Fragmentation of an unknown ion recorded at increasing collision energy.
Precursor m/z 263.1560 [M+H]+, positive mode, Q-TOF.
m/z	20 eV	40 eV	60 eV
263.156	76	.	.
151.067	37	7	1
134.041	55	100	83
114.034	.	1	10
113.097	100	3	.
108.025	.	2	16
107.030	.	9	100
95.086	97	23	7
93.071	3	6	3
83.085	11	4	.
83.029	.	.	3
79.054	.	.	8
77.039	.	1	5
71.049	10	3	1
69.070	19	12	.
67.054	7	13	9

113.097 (C7H13O+) is most intense at low collision energy but is overtaken by 107.030 (C7H4F+) at high collision energy.
Question: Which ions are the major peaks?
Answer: 151.067 C8H8FN2+, 134.041 C8H5FN+, 113.097 C7H13O+, 107.030 C7H4F+, 95.086 C7H11+, 83.085 C6H11+, 69.070 C5H9+, 67.054 C5H7+
Question: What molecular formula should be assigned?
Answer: C15H19FN2O
Question: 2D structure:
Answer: CC(NCc1ccc(F)c(C#N)c1)C1CCOCC1
